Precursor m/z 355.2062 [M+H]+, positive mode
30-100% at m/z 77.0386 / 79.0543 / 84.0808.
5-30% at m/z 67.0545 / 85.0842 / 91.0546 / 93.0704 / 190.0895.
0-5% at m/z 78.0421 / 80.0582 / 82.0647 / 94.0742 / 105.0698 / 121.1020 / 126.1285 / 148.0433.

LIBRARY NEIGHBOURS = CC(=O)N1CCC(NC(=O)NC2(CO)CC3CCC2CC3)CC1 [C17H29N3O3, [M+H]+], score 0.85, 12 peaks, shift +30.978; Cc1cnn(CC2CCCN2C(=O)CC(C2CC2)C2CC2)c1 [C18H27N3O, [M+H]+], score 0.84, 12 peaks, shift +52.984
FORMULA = C18H30N2O3S
FRAGMENTS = 93.0704 C7H9+, 91.0546 C7H7+, 84.0808 C5H10N+, 79.0543 C6H7+, 77.0386 C6H5+
DIAGNOSTIC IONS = 84.0808 = tetrahydropyridinium (piperidine type)
GROUPS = amide, sulfonamide, piperidine
SMILES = CCCS(=O)(=O)N1CCCCC1C(=O)N1CC2(CCC2)C1C1CC1
INSTRUMENT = Bruker timsTOF Pro 2
COLLISION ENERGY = 60 eV
CCS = 182.3
